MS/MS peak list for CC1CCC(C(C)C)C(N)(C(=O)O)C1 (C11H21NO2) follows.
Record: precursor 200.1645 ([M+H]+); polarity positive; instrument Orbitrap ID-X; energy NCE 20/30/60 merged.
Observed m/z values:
#M/Z | Intensity [%] | assignment
41.0385 | 3.1 | C3H5+
55.0541 | 7.6 | C4H7+
67.0540 | 13.7 | C5H7+
69.0697 | 4.3 | C5H9+
72.0806 | 2.3 | C4H10N+
79.0540 | 5.5 | C6H7+
81.0697 | 28.8 | C6H9+
84.0805 | 3.3 | C5H10N+
93.0697 | 2.7 | C7H9+
95.0853 | 23.6 | C7H11+
112.1119 | 8.0 | C7H14N+
130.0862 | 4.4 | C6H12NO2+
137.1324 | 17.1 | C10H17+
154.1590 | 100.0 | C10H20N+
183.1380 | 2.8 | C11H19O2+
200.1646 | 21.8 | C11H22NO2+
